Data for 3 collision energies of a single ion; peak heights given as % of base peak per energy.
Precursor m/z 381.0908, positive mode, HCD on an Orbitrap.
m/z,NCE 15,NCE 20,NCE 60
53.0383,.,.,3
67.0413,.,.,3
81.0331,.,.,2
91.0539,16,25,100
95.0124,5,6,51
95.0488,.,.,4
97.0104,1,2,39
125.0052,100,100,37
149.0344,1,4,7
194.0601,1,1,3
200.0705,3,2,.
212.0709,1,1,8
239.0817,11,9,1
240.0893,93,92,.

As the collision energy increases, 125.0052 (C6H5OS+) gives way to 91.0539 (C7H7+) as the dominant ion.
Adduct	[M+H]+
Fragments	240.0893 C14H12N2O2+; 239.0817 C14H11N2O2+; 125.0052 C6H5OS+; 97.0104 C5H5S+; 91.0539 C7H7+
Formula	C20H16N2O4S
Smiles	c1cccc(CNc2oc(-c3ccco3)nc2S(=O)(=O)c2ccccc2)c1
